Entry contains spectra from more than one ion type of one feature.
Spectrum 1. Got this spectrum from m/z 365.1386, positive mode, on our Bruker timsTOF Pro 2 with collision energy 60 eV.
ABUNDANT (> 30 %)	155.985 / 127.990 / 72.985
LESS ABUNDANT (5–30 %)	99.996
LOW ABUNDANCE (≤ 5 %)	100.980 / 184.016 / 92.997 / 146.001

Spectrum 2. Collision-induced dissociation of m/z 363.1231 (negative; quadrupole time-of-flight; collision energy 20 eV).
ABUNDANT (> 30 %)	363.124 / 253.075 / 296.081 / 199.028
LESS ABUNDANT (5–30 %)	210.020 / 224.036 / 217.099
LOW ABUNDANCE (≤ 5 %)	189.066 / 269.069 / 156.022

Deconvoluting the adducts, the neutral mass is 364.1313 from 365.1386 as [M+H]+, 364.1304 from 363.1231 as [M-H]-.
1. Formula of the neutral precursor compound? C17H21ClN4O3
2. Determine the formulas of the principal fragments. from the [M+H]+ precursor, 155.985 C6H3ClNO2+, 127.990 C5H3ClNO+, 99.996 C4H3ClN+
3. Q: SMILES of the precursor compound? CCOc1ncc(C(=O)NC(c2nc(C3CC3)no2)C(C)C)cc1Cl
